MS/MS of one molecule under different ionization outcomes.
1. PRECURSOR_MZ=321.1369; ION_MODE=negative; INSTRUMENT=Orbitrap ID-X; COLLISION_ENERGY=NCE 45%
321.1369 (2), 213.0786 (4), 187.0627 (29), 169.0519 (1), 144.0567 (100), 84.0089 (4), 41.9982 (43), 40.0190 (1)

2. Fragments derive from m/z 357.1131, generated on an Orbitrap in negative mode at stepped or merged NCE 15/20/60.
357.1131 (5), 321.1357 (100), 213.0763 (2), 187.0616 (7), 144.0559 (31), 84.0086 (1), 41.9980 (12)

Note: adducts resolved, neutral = 322.1442 from 321.1369 as [M-H]-; 322.1437 from 357.1131 as [M+Cl]-.
Question: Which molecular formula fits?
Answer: C18H18N4O2
Question: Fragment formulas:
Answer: from the [M-H]- precursor, 213.0786 C11H9N4O-; 187.0627 C9H7N4O-; 144.0567 C8H6N3-; 84.0089 C3H2NO2-; 41.9982 CNO-
Question: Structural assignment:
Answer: O=C(NC(CO)Cc1ccccc1)c1cc(-c2ccccn2)n[nH]1
